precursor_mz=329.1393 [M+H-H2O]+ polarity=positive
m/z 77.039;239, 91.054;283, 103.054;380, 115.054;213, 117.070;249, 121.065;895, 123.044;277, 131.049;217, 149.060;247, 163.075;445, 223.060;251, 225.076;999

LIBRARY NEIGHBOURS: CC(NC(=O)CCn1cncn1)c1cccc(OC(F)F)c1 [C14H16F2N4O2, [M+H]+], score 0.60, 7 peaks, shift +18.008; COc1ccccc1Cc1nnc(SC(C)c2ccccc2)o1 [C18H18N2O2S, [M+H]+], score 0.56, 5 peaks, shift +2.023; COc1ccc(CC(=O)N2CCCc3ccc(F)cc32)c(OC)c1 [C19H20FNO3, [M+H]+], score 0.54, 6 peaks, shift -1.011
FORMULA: C19H22O6
FRAGMENTS: 163.075 C10H11O2+; 149.060 C9H9O2+; 123.044 C7H7O2+; 121.065 C8H9O+; 117.070 C9H9+; 103.054 C8H7+; 91.054 C7H7+; 77.039 C6H5+
DIAGNOSTIC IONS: 91.054 = benzyl/tropylium; 77.039 = phenyl
RDBE: 9
SMILES: O=C(CCc1ccc(O)c(O)c1)CCC(O)Cc1ccc(O)c(O)c1
INSTRUMENT: Orbitrap ID-X, MSn scans merged into one pseudo-MS2
COLLISION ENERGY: NCE 20/30/40/60 merged
